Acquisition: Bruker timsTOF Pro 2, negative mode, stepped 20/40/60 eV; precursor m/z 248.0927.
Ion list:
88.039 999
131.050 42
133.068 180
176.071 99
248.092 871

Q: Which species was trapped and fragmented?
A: [M-H]-
Q: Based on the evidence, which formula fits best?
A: C13H15NO4
Q: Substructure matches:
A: carboxylic acid, amide, benzene ring
Q: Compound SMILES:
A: C(CNC(=O)C1CCOc2ccccc21)C(=O)O
